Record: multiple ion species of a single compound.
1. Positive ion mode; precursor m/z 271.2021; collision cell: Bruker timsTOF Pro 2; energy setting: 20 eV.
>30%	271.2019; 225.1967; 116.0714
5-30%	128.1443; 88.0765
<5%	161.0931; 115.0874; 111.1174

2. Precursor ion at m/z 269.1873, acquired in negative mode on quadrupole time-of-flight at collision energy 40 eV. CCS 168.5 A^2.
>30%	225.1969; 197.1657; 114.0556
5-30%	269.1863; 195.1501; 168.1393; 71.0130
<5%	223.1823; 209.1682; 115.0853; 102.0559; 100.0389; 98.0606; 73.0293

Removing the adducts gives 270.1948 from 271.2021 as [M+H]+; 270.1946 from 269.1873 as [M-H]-.
Question: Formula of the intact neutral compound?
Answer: C14H26N2O3
Question: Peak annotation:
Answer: from the [M+H]+ precursor, 225.1967 C13H25N2O+; 128.1443 C8H18N+; 116.0714 C5H10NO2+; 88.0765 C4H10NO+
Question: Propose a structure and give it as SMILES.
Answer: CC1CCCC(NC(=O)CN(C)C(C)C(=O)O)C1C
